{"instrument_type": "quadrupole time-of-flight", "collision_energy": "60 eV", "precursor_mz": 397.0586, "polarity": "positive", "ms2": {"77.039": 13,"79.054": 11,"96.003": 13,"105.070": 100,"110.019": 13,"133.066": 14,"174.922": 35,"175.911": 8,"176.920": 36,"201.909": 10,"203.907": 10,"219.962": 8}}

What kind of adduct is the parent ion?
[M+H]+
Calc. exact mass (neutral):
396.0507
Which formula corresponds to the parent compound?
C17H21BrN2O2S
Molecule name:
2-(4-bromothiophen-2-yl)-2-(dimethylamino)-N-[2-(4-methylphenoxy)ethyl]acetamide
Proposed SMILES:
Cc1ccc(OCCNC(=O)C(c2cc(Br)cs2)N(C)C)cc1
